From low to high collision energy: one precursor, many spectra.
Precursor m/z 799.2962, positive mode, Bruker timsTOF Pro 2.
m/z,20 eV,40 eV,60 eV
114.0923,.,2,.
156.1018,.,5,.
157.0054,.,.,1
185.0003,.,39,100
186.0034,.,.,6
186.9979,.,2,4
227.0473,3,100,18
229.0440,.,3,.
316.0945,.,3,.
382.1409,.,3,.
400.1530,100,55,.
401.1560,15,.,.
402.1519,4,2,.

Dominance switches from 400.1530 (C19H27ClNO6+) to 185.0003 (C8H6ClO3+) across the collision energy range.
Adduct: [2M+H]+
Fragments: 400.1530 C19H27ClNO6+, 227.0473 C11H12ClO3+, 185.0003 C8H6ClO3+
Formula: C19H26ClNO6
Smiles: COc1cc(C(=O)N(CCC(=O)O)C2CCOCC2)cc(Cl)c1OC(C)C
Name: 3-{1-[3-chloro-5-methoxy-4-(propan-2-yloxy)phenyl]-N-(oxan-4-yl)formamido}propanoic acid
